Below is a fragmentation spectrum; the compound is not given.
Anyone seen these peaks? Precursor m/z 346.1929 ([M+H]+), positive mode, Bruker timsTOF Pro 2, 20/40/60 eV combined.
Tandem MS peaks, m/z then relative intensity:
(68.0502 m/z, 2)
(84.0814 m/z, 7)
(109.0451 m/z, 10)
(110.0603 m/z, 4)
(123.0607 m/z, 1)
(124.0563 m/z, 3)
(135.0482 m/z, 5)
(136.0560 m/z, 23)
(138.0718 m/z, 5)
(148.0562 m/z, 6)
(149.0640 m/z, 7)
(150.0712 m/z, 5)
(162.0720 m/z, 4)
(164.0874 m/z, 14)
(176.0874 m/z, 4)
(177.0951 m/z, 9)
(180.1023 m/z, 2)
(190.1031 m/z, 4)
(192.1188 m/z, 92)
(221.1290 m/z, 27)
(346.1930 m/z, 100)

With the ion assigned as [M+H]+, the free molecule has mass 346.1929 - 1.0073 = 345.1856.
36 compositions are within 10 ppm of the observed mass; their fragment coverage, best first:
C19H24FN3O2 +1.1 ppm, 97%
C16H28FN3O2S -8.7 ppm, 91%
C16H25F2N3O3 -2.2 ppm, 89%
The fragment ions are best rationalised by C19H24FN3O2 (delta +1.1 ppm, RDBE 9).
Working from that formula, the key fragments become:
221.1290 C12H17N2O2+, loss of C7H8FN
192.1188 C12H15FN+, loss of C7H10N2O2
164.0874 C10H11FN+, loss of C9H14N2O2
136.0560 C8H7FN+, loss of C11H18N2O2
109.0451 C7H6F+, loss of C12H19N3O2; fluorobenzyl
Product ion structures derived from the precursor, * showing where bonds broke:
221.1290 *CCCC(C*)NC(=O)Cc1c(C)noc1C
192.1188 *C1CCCN(c2ccc(F)cc2C)C1
109.0451 *c1ccc(F)cc1C
Candidate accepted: Cc1cc(F)ccc1N1CCCC(NC(=O)Cc2c(C)noc2C)C1, C19H24FN3O2.
